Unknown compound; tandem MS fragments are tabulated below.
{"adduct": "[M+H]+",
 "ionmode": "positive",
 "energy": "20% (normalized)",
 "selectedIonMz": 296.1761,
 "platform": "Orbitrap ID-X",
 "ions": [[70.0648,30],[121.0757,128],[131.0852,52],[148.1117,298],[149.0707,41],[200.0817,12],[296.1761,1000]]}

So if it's [M+H]+, the molecule itself is 296.1761 - 1.0073 = 295.1688 Da.
Candidates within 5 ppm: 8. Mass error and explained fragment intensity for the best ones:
C18H21N3O +1.2 ppm, 100%
C8H19F2N9O +2.6 ppm, 68%
C15H22FN3O2 -2.6 ppm, 98%
C16H26NO2P -4.4 ppm, 68%
C8H22FN9S -5.0 ppm, 68%
Fragment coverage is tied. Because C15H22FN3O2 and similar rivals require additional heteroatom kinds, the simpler C18H21N3O is chosen (+1.2 ppm; RDBE 10).
Breaking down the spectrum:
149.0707 C8H9N2O+, loss of C10H13N
148.1117 C10H14N+, loss of C8H8N2O
131.0852 C10H11+, loss of C8H11N3O
121.0757 C7H9N2+, loss of C11H13NO
70.0648 C4H8N+, loss of C14H14N2O; pyrrolinium (proline/pyrrolidine immonium)
Annotation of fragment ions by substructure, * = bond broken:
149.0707 *C(=O)C1CCc2[nH]ncc2C1
148.1117 *N1CCCC1c1ccccc1
131.0852 *CCCC(*)c1ccccc1
121.0757 *C1CCc2[nH]ncc2C1
The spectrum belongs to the C18H21N3O compound O=C(C1CCc2[nH]ncc2C1)N1CCCC1c1ccccc1.
